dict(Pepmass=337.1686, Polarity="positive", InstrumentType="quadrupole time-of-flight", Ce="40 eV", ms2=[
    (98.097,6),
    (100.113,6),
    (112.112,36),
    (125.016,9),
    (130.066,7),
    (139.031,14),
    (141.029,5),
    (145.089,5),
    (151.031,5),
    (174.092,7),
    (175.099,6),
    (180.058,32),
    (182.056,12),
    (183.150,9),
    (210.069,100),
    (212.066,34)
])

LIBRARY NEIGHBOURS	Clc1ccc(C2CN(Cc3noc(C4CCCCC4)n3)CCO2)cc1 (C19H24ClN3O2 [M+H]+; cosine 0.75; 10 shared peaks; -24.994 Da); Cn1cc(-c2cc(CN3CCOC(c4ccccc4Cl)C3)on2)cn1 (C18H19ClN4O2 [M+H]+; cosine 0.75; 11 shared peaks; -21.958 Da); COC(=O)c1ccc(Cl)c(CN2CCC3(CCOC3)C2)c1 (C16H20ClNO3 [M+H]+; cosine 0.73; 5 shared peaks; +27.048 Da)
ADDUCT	[M+H]+
FORMULA	C18H25ClN2O2
DIAGNOSTIC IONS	125.016 = chlorobenzyl
GROUPS	amide; tertiary amine; benzene ring; morpholine; aryl chloride
NAME	1-(azepan-1-yl)-2-[(2R)-2-(4-chlorophenyl)morpholin-4-yl]ethan-1-one
SMILES	O=C(CN1CCOC(c2ccc(Cl)cc2)C1)N1CCCCCC1
